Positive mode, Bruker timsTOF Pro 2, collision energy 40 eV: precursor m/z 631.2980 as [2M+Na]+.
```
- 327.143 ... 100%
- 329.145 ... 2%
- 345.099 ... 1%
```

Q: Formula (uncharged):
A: C15H20N4O3
Q: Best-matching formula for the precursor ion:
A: C30H40N8NaO6+
Q: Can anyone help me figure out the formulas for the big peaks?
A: 327.143 C15H20N4NaO3+
